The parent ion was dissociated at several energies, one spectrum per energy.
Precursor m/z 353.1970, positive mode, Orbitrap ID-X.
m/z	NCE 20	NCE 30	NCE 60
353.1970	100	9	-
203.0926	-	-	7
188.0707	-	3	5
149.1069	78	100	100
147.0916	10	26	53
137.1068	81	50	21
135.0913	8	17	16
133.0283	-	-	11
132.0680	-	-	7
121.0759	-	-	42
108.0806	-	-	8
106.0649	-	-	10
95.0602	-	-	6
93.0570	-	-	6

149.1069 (C9H13N2+) becomes the base peak at high energy, while 353.1970 (C20H25N4O2+) holds that role at low energy.
Identify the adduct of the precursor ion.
[M+H]+
Fragment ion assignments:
149.1069 C9H13N2+; 147.0916 C9H11N2+; 137.1068 C8H13N2+; 135.0913 C8H11N2+; 133.0283 C8H5O2+; 121.0759 C7H9N2+
Which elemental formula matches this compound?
C20H24N4O2
Structure, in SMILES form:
C1CCCc2c1nn(C)c2CNC(=O)c1cccc(C(=O)NC2CC2)c1
